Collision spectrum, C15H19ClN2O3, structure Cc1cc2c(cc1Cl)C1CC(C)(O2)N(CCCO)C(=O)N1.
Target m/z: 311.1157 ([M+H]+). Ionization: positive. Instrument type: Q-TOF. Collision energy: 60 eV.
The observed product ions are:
* 115.0545 / 18
* 128.0624 / 12
* 129.0703 / 21
* 130.0780 / 20
* 157.0653 / 13
* 158.0734 / 26
* 193.0421 / 100
